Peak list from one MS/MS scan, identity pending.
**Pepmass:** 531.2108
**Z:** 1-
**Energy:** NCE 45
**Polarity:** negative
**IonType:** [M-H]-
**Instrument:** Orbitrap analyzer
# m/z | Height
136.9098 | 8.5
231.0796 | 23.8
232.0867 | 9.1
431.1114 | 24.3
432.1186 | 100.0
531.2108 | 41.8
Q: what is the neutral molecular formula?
C29H27F3N6O
SMILES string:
C(F)(F)(F)c1cc(NC(=O)c2ccc(C)c(C#Cc3cnc4[nH]ncc4c3)c2)ccc1CN1CCN(C)CC1
